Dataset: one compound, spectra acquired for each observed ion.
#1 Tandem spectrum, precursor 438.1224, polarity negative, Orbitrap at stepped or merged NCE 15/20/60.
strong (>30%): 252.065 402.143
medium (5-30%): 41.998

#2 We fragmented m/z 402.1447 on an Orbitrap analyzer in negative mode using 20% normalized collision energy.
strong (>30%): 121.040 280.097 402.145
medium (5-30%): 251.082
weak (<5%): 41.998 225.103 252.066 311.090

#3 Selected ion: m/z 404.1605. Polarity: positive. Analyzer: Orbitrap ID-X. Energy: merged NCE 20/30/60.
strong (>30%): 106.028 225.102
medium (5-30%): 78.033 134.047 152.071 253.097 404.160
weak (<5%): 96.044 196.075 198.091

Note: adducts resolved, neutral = 403.1530 from 438.1224 as [M+Cl]-, 403.1520 from 402.1447 as [M-H]-, 403.1532 from 404.1605 as [M+H]+.
Q: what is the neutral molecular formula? C23H21N3O4
Annotate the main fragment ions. from the [M+Cl]- precursor, 41.998 CNO-
Annotated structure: O=C(NC(Cc1ccccc1)C(=O)Nc1ccc2c(c1)OCCO2)c1cccnc1
